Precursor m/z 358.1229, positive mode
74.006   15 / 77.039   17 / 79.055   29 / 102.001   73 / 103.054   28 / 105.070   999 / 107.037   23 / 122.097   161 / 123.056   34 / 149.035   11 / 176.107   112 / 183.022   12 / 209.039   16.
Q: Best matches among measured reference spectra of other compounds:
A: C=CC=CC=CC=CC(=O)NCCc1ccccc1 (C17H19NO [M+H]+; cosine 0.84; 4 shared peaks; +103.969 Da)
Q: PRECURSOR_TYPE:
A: [M+H]+
Q: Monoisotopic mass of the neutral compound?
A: 357.1147
Q: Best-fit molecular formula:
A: C18H19N3O3S
Q: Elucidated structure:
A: Cc1occc1-c1nnc(SCCC(=O)NCCc2ccccc2)o1
Q: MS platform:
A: Bruker timsTOF Pro 2
Q: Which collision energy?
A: 40 eV
Q: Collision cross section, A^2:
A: 183.0
